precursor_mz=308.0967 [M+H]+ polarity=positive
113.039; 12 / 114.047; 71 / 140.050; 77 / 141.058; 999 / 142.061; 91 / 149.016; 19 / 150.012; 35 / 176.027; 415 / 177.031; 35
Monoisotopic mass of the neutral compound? 307.0888
Determine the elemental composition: C15H15ClFN3O
Functional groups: amide; tertiary amine; benzene ring; pyridine; pyrrolidine; aryl chloride
Common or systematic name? (2S,4R)-1-[(5-chloroquinolin-8-yl)methyl]-4-fluoropyrrolidine-2-carboxamide
Output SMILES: NC(=O)C1CC(F)CN1Cc1ccc(Cl)c2cccnc12
MS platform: Bruker timsTOF Pro 2
CE: 60 eV
Collision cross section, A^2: 162.5
